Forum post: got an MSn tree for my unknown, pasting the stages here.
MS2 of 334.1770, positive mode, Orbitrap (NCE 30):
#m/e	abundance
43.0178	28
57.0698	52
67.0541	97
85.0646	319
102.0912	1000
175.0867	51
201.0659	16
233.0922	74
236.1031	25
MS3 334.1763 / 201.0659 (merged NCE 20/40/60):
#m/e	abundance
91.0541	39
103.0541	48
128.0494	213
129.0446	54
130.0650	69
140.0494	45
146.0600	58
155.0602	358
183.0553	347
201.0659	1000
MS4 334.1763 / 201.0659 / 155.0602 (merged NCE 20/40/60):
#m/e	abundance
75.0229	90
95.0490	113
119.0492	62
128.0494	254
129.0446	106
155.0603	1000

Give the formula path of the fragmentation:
C17H24N3O4+, minus C6H15NO2 gives C11H9N2O2+, minus CH2O2 gives C10H7N2+
{"adduct": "[M+H]+", "formula": "C17H23N3O4", "smiles": "C1Cc2ccc(NC(=O)NC3CCOCC3)cc2CN1C(=O)OC"}
